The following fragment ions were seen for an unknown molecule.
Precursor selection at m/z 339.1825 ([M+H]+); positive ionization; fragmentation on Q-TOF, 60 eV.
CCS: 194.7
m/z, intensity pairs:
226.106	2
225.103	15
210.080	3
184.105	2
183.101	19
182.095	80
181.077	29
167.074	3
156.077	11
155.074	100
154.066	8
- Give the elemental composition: C19H22N4O2
- Translate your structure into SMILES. CC(NC(=O)N1CCNC(=O)C1C)c1ccc(-c2ccncc2)cc1
